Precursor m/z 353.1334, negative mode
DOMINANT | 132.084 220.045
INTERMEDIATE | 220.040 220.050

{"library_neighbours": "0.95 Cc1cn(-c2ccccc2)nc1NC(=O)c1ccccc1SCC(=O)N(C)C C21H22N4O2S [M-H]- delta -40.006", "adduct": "[M-H]-", "neutral_mass": "354.1402", "formula": "C20H22N2O2S", "smiles": "O=C(Nc1ccc2c(c1)CCC2)c1ccccc1SCC(=O)N(C)C", "name": "N-(2,3-dihydro-1H-inden-5-yl)-2-{[(dimethylcarbamoyl)methyl]sulfanyl}benzamide", "instrument": "Bruker timsTOF Pro 2", "collision_energy": "20 eV", "ccs": "191.5"}
